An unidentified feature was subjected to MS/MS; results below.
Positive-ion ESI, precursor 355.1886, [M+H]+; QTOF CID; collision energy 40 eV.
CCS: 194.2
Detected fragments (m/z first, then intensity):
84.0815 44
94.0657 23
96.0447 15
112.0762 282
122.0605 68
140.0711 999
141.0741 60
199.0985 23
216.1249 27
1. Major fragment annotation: 140.0711 C7H10NO2+, 122.0605 C7H8NO+, 112.0762 C6H10NO+
2. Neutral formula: C18H22N6O2
3. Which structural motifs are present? amide; lactam; aniline nitrogen; nitrile; piperazine; pyrrolidine; pyrimidine
4. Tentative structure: O=C1C(CC(=O)N2CC3CC2CN3c2cc(C#N)nc(C)n2)CCN1C
